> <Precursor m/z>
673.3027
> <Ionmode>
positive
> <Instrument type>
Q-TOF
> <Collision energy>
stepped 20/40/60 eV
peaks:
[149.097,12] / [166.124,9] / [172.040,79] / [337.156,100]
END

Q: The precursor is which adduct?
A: [2M+H]+
Q: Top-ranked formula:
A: C20H20N2O3
Q: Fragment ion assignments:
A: 337.156 C20H21N2O3+; 172.040 C10H6NO2+; 166.124 C10H16NO+; 149.097 C10H13O+
Q: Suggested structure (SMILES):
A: COc1cc(CCNC(=O)c2c[nH]c(=O)c3ccccc23)ccc1C
